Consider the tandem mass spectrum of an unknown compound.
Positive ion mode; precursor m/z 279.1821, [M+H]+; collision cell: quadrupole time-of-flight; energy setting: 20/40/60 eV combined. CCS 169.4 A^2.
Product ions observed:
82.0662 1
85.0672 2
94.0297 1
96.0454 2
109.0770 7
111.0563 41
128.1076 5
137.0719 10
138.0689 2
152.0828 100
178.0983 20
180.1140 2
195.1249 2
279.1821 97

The [M+H]+ assignment implies a neutral mass of 279.1821 - 1.0073 = 278.1748 Da.
There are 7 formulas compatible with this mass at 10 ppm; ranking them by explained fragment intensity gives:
C14H22N4O2 +2.0 ppm, 99%
C9H23ClN8 +5.0 ppm, 61%
C11H23FN4O3 -2.1 ppm, 4%
C12H27N2O3P -4.0 ppm, 4%
C13H27ClN2O2 -4.6 ppm, 3%
Peak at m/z 111.0563: consistent with C5H7N2O+ from C14H22N4O2, impossible for C9H23ClN8.
Most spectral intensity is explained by C14H22N4O2; it sits at +2.0 ppm with RDBE 6.
Subformula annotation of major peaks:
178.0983 C9H12N3O+, loss of C5H11NO
152.0828 C7H10N3O+, loss of C7H13NO
137.0719 C7H9N2O+, loss of C7H14N2O
111.0563 C5H7N2O+, loss of C9H16N2O
109.0770 C6H9N2+, loss of C8H14N2O2
Match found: C14H22N4O2 / COc1cc(N2CCN(CC3CCCO3)CC2)ncn1
